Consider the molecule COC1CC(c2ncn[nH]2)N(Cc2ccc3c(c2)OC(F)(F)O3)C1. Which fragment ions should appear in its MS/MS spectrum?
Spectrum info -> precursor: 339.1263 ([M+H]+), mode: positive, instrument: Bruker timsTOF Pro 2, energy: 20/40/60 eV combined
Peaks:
No.	质荷比	相对强度
1	77.0392	84
2	105.0340	152
3	135.0673	77
4	167.0935	86
5	171.0263	1000
6	270.0949	107
7	339.1271	679
Collision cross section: 173.3
